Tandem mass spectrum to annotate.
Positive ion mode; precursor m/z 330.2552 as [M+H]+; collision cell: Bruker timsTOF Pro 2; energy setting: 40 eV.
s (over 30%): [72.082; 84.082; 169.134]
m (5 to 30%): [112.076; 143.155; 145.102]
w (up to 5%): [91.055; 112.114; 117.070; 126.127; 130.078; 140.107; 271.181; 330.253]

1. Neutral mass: 329.2467
2. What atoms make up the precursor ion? C20H32N3O+
3. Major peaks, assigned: 169.134 C9H17N2O+; 145.102 C11H13+; 143.155 C8H19N2+; 112.076 C6H10NO+; 84.082 C5H10N+; 72.082 C4H10N+
4. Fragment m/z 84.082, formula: C5H10N+
5. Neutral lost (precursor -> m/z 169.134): C11H15N
6. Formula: C20H31N3O
7. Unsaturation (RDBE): 7
8. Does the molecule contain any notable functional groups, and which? tertiary amine, urea, benzene ring, pyrrolidine
9. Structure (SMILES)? CCN(C)CC1CCN(C(=O)NCCC2Cc3ccccc3C2)C1
